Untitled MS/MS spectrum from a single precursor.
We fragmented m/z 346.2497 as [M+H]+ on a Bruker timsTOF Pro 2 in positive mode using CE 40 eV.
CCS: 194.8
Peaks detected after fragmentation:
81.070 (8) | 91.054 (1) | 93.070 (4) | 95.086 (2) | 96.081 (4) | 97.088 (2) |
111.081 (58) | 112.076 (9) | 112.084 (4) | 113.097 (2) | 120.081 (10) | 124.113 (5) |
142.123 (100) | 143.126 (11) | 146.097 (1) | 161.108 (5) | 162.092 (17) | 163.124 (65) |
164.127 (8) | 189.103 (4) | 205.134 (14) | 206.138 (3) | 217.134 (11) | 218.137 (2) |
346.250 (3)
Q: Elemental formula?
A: C20H31N3O2
Q: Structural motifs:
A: amide; secondary amine; aniline nitrogen; benzene ring; piperazine
Q: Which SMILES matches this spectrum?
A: CC1(CNCCC(=O)N2CCN(c3ccccc3)CC2)CCOCC1
